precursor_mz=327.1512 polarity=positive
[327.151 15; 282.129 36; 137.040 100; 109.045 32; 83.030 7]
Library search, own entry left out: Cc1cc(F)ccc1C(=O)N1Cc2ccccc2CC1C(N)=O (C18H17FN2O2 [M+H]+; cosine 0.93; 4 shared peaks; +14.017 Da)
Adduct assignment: [M+H]+
Mass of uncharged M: 326.1431
Formula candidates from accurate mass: C19H19FN2O2 (+2.7 ppm), C11H18N8O4 (-3.6 ppm), C13H21F3N2O4 (-4.3 ppm), C11H23FN4O4S (+4.7 ppm), C14H19F5N2O (+6.7 ppm); 45 CHNOPSFCl formulas within 10 ppm
What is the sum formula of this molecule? C19H19FN2O2
Parent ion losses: CH3NO (formamide (or NH3 + CO)) to 282.129
Propose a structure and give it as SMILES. Cc1ccc(F)c(C(=O)N2CCC(C(N)=O)(c3ccccc3)C2)c1
Which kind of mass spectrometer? Bruker timsTOF Pro 2
Energy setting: 20/40/60 eV combined
Collision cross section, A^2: 248.3
